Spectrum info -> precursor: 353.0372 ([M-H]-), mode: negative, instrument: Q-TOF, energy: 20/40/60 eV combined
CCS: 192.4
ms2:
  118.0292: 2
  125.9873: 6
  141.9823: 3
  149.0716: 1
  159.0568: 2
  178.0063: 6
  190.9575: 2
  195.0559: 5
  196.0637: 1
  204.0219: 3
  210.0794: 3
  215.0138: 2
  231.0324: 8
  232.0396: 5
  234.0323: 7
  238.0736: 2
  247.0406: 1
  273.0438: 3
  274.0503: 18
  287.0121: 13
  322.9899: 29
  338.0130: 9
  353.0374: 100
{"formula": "C15H15ClN2O4S", "name": "N-[4-(4-chloro-3-methoxybenzenesulfonamido)phenyl]acetamide", "smiles": "COc1cc(S(=O)(=O)Nc2ccc(NC(C)=O)cc2)ccc1Cl"}
